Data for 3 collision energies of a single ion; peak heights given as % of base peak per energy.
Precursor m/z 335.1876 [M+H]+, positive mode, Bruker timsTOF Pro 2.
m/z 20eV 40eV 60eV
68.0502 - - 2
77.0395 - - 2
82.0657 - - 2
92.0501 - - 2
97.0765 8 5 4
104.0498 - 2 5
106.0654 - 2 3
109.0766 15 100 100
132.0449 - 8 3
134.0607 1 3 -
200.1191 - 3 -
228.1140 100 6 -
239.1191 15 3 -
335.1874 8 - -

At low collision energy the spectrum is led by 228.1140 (C13H14N3O+); at high energy, 109.0766 (C6H9N2+) takes over.
Question: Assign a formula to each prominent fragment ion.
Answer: 239.1191 C15H15N2O+; 228.1140 C13H14N3O+; 109.0766 C6H9N2+
Question: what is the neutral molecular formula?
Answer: C20H22N4O
Question: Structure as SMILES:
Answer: Cc1nn(C)cc1CNc1cccc(C(=O)N(C)c2ccccc2)c1
Question: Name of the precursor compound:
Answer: 3-{[(1,3-dimethyl-1H-pyrazol-4-yl)methyl]amino}-N-methyl-N-phenylbenzamide
